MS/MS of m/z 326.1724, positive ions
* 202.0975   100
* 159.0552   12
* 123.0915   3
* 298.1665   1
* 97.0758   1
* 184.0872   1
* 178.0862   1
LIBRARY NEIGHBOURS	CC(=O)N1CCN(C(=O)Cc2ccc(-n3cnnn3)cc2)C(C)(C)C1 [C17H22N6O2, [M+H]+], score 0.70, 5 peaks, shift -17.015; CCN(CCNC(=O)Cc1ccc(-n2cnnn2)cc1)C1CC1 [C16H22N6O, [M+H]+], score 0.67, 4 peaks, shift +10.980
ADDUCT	[M+H]+
FORMULA	C16H19N7O
FRAGMENTS	123.0915 C7H11N2+
GROUPS	amide, benzene ring, pyrazole
SMILES	Cc1cc(C)n(CCNC(=O)c2ccc(C)c(-n3cnnn3)c2)n1
NAME	EiM08-40251
INSTRUMENT	Orbitrap ID-X
COLLISION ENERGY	NCE 20
